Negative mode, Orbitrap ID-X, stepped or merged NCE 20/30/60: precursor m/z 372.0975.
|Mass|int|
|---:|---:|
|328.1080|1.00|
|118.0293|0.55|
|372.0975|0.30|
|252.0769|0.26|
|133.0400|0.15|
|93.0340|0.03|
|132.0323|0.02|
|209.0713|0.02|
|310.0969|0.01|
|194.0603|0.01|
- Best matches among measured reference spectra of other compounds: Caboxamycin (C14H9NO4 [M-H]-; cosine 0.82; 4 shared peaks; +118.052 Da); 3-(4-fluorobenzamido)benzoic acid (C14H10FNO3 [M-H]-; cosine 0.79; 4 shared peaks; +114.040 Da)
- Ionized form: [M-H]-
- Candidate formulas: C11H21F2N5O3S2 (-1.6 ppm), C16H16ClN7O2 (-1.7 ppm), C19H14F3N3O2 (+2.6 ppm), C21H15N3O4 (-4.0 ppm), C17H25ClNO2PS (+4.2 ppm); 61 CHNOPSFCl formulas within 5 ppm
- What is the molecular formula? C21H15N3O4
- Rings/DBs: 16
- Class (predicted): Azoles / Triazoles
- Name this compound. Deferasirox
- Candidate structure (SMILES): O=C(O)c1ccc(-n2nc(-c3ccccc3O)nc2-c2ccccc2O)cc1
